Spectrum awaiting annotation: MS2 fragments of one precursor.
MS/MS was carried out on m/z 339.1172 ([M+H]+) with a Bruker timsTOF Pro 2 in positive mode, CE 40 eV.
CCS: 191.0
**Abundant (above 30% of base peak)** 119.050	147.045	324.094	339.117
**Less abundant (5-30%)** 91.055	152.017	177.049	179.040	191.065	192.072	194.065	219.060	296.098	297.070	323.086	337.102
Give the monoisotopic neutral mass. 338.1089. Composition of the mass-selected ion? C19H19N2O2S+. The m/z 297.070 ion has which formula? C16H13N2O2S+. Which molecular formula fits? C19H18N2O2S. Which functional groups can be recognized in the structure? amide, benzene ring, thiazole. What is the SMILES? CC(C)c1nc2ccc(NC(=O)c3ccc4c(c3)COC4)cc2s1.
